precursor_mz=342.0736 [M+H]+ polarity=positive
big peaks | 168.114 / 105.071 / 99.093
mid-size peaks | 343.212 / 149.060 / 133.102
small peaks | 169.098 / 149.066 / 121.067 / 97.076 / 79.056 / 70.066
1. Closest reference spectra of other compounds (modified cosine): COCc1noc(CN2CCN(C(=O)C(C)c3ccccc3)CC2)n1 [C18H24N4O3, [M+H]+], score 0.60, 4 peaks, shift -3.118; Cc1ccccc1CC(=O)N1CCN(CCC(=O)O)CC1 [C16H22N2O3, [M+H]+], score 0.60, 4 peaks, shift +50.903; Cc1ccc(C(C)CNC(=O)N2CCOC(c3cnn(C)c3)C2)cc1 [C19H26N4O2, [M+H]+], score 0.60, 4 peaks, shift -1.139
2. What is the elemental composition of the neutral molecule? C11H14F3N3O4S
3. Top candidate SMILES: OC(=O)C1CCC(NS(=O)(=O)c2cn(C)nc2C(F)(F)F)C1
4. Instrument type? Bruker timsTOF Pro 2
5. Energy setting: 20/40/60 eV combined
6. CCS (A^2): 188.8
